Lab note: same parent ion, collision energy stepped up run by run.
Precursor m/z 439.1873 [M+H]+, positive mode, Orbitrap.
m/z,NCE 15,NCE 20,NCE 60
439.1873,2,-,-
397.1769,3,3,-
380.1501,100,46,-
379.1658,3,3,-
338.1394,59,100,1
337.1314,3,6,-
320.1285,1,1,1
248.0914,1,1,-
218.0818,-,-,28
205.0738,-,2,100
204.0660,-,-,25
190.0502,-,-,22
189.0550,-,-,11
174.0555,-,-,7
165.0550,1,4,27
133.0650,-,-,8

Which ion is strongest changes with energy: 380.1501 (C22H22NO5+) at the low end, 205.0738 (C11H11NO3+) at the high end.
{"formula": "C24H26N2O6", "class": "Benzodioxoles", "smiles": "COc1cc(CC(=CNC(C)=O)N(CC(=O)Cc2ccccc2)C(C)=O)cc2c1OCO2", "name": "Brasiliamide A"}
